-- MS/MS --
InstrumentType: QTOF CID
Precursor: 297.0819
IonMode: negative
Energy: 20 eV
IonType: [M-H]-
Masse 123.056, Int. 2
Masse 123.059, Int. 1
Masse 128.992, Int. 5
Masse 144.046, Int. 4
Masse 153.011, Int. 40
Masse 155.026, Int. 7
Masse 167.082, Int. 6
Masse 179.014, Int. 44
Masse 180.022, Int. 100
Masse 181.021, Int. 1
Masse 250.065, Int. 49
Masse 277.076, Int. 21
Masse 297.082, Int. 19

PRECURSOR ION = C14H15ClFN2O2-
FRAGMENTS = 277.076 C14H14ClN2O2-; 250.065 C13H13ClNO2-; 180.022 C9H7ClNO-
FORMULA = C14H16ClFN2O2
SMILES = CC(NC(=O)C1CCCC(=O)N1)c1cccc(Cl)c1F
